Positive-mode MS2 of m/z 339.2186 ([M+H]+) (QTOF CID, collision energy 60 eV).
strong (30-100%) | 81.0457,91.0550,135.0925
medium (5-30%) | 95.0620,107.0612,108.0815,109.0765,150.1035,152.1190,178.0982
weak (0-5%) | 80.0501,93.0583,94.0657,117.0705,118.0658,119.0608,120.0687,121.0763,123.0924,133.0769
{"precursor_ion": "C20H27N4O+", "fragments": "152.1190 C8H14N3+; 150.1035 C8H12N3+; 135.0925 C8H11N2+; 108.0815 C7H10N+; 107.0612 C6H7N2+; 95.0620 C5H7N2+; 91.0550 C7H7+; 81.0457 C4H5N2+", "formula": "C20H26N4O", "rdbe": "10", "name": "N-[cyclobutyl(phenyl)methyl]-4-(1H-pyrazol-5-yl)piperidine-1-carboxamide", "smiles": "O=C(NC(c1ccccc1)C1CCC1)N1CCC(c2ccn[nH]2)CC1"}
